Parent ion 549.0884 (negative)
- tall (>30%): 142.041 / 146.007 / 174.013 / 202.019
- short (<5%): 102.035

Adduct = [2M-H]-
Formula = C11H9N5O2S
Smiles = O=C(O)CCSc1nc2ccccc2c2nnnn12
Instrument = Bruker timsTOF Pro 2
Collision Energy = 60 eV
Ccs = 207.2
